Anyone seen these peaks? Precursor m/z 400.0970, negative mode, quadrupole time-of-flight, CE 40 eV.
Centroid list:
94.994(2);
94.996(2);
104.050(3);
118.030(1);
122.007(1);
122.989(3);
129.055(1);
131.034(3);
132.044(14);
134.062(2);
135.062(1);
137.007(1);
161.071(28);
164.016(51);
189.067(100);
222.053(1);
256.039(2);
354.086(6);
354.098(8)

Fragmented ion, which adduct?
[M+HCOO]-
Which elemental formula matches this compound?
C18H17N3O3S
Exercise: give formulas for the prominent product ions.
189.067 C10H9N2O2-, 164.016 C8H6NOS-, 161.071 C9H9N2O-
Elucidated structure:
CNC(=O)c1cccc(CNC(=O)c2coc(-c3csc(C)n3)c2)c1
